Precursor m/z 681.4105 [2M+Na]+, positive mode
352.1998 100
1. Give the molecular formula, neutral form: C19H27N3O2
2. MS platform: Bruker timsTOF Pro 2
3. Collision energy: stepped 20/40/60 eV
4. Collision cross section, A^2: 274.8
